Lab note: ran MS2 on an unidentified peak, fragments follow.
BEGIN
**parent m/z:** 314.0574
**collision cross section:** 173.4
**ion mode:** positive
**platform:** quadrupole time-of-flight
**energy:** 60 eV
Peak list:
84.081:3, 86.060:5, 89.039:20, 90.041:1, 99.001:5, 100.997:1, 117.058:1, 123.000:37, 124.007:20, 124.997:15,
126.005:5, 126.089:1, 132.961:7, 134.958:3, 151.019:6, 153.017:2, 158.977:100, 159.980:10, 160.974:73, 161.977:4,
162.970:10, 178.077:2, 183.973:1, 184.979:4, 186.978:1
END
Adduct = [M+H]+
Neutral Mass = 313.0497
Precursor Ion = C12H14Cl2N5O+
Fragments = 158.977 C7H5Cl2+, 124.007 C7H5Cl+, 123.000 C7H4Cl+
Formula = C12H13Cl2N5O
Rdbe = 8
Groups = amide, benzene ring, aryl chloride
Name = 2-{5-[(3,4-dichlorophenyl)methyl]-2H-1,2,3,4-tetrazol-2-yl}-N-ethylacetamide
Smiles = CCNC(=O)Cn1nnc(Cc2ccc(Cl)c(Cl)c2)n1
